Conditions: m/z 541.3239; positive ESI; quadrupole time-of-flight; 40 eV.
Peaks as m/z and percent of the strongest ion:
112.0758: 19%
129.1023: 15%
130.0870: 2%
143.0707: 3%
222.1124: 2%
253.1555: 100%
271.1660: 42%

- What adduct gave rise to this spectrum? [2M+H]+
- Propose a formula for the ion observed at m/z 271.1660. C13H23N2O4+
- Formula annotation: C13H22N2O4
- Functional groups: carboxylic acid, amide, lactam
- Which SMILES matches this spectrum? C1(=O)CCC(NC(=O)CC(C)(C)CC(=O)O)CN1C
